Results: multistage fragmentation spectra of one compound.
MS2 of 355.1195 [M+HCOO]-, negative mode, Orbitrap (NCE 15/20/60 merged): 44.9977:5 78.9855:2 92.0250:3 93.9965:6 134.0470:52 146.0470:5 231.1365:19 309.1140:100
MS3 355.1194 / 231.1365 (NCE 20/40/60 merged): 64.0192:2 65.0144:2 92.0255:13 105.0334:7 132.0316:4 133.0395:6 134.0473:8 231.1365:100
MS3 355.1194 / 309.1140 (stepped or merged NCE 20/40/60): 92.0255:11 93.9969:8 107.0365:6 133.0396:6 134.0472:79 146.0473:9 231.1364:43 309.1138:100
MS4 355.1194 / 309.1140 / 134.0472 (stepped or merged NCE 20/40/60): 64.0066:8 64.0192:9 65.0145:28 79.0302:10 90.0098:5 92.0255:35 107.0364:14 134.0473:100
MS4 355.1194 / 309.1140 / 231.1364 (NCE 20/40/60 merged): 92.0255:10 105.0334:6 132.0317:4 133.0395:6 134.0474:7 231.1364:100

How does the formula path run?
C13H19N6O4S-, minus C2H4O4S gives C11H15N6-
C13H19N6O4S-, minus CH2O2 gives C12H17N6O2S-, minus C7H13NO2S gives C5H4N5-
C13H19N6O4S-, minus CH2O2 gives C12H17N6O2S-, minus CH2O2S gives C11H15N6-
{"formula": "C12H18N6O2S", "smiles": "CS(=O)(=O)N1CCC(CNc2ncnc3[nH]ncc23)CC1"}
